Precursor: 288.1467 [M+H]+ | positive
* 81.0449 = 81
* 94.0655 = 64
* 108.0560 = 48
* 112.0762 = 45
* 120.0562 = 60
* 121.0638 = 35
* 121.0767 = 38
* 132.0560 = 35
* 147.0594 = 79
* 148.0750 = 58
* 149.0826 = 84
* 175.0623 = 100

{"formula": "C14H17N5O2", "fragments": "175.0623 C8H7N4O+, 149.0826 C7H9N4+, 81.0449 C4H5N2+", "rdbe": "9", "smiles": "Cc1n[nH]c2ncc(NC(=O)C3CCN(C)C(=O)C3)cc12", "instrument": "Bruker timsTOF Pro 2", "collision_energy": "60 eV", "ccs": "170.4"}
